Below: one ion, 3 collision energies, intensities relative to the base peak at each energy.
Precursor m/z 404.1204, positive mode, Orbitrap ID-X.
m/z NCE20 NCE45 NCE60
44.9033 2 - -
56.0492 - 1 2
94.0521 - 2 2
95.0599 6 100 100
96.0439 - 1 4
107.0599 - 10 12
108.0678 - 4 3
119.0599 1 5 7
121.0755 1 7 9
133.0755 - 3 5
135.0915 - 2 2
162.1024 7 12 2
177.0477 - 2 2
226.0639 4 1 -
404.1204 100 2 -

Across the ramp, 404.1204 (C18H22N5O2S2+) is the base peak at the low end and 95.0599 (C5H7N2+) at the high end.
- Determine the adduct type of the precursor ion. [M+H]+
- Molecular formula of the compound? C18H21N5O2S2
- Name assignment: 1-{[4-(1-ETHYL-1H-PYRAZOL-5-YL)THIOPHEN-2-YL]SULFONYL}-4-(PYRIDIN-2-YL)PIPERAZINE
- Structure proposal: CCn1nccc1-c1csc(S(=O)(=O)N2CCN(c3ccccn3)CC2)c1
